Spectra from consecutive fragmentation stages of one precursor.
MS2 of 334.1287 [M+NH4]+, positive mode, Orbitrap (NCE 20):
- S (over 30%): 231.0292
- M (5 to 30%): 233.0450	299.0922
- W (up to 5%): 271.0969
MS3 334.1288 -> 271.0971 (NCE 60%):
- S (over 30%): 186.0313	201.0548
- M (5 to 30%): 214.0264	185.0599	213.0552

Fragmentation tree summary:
C17H20NO6+ -(CH5NO2)-> C16H15O4+
{"formula": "C17H16O6", "np_class": "Shikimates and Phenylpropanoids / Coumarins / Furocoumarins", "name": "Apaensin", "smiles": "C=C(C)C(O)COc1c2ccoc2c(OC)c2oc(=O)ccc12"}
